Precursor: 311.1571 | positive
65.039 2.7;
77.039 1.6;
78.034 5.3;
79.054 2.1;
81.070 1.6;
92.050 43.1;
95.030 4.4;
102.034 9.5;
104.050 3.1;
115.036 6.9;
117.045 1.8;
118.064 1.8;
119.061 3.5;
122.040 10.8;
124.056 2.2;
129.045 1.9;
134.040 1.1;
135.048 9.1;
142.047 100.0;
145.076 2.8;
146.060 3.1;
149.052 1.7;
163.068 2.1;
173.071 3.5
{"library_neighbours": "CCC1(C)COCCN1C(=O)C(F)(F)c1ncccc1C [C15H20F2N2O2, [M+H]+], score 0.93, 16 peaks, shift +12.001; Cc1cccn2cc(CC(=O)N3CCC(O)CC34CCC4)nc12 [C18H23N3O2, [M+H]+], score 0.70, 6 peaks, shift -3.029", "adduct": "[M+H]+", "formula": "C16H20F2N2O2", "fragments": "142.047 C7H6F2N+, 122.040 C7H5FN+, 92.050 C6H6N+", "rdbe": "7", "smiles": "C1CCCC2C1OCCN2C(=O)C(F)(F)c1ncccc1C", "name": "2,2-difluoro-2-(3-methylpyridin-2-yl)-1-(octahydro-2H-1,4-benzoxazin-4-yl)ethan-1-one", "instrument": "Bruker timsTOF Pro 2", "collision_energy": "60 eV", "ccs": "166.9"}
